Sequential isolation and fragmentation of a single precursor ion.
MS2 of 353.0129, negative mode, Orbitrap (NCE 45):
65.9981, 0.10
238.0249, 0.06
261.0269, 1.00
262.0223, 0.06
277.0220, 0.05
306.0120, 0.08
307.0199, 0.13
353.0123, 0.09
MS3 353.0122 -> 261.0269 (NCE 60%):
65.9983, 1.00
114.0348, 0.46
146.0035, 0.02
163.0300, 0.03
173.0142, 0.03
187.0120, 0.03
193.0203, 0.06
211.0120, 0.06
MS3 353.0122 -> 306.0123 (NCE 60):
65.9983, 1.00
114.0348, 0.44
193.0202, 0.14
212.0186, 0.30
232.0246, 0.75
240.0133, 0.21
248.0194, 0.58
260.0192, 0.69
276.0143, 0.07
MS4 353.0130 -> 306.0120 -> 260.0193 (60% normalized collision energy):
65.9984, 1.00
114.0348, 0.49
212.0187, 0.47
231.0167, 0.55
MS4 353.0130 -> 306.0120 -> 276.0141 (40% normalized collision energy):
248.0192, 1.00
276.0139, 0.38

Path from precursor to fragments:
C13H4F3N4O5- -(N2O4)-> C13H4F3N2O-
C13H4F3N4O5- -(HNO2)-> C13H3F3N3O3- -(NO2)-> C13H3F3N2O-
C13H4F3N4O5- -(HNO2)-> C13H3F3N3O3- -(NO)-> C13H3F3N2O2-
Question: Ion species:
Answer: [M-H]-
Question: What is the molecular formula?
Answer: C13H5F3N4O5
Question: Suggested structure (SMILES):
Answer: N#Cc1c(C(F)(F)F)c([N+](=O)[O-])c(-c2cccc([N+](=O)[O-])c2)[nH]c1=O
Question: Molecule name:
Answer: SynuClean-D
